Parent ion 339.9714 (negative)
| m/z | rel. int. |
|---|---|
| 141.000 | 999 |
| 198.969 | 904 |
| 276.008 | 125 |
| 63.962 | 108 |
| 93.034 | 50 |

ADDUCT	[M-H]-
FORMULA	C13H9Cl2N3O2S
PRECURSOR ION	C13H8Cl2N3O2S-
FRAGMENTS	63.962 O2S-
SMILES	O=S(=O)(Nc1nc2cc(Cl)c(Cl)cc2[nH]1)c1ccccc1
INSTRUMENT	Orbitrap ID-X
COLLISION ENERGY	NCE 45%
